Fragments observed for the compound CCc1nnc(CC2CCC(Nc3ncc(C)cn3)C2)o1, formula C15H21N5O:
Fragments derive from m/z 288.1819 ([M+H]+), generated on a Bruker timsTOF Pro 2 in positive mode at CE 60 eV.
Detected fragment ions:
strong (>30%): 93.0454 110.0721
medium (5-30%): 71.0610 79.0551 81.0705 83.0611 113.0717
weak (<5%): 77.0390
